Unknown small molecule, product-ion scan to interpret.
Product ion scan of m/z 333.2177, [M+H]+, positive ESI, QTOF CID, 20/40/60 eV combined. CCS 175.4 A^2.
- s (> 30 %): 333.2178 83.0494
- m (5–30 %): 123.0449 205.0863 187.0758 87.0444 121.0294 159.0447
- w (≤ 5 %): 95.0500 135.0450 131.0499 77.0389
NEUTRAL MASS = 332.2100
FRAGMENTS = 205.0863 C12H13O3+, 187.0758 C12H11O2+, 159.0447 C10H7O2+, 123.0449 C7H7O2+, 121.0294 C7H5O2+, 95.0500 C6H7O+, 87.0444 C4H7O2+, 83.0494 C5H7O+
FORMULA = C19H28N2O3
RDBE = 7
SMILES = CC(N)C1CCCN(C(=O)c2ccccc2OCC2CCCO2)C1
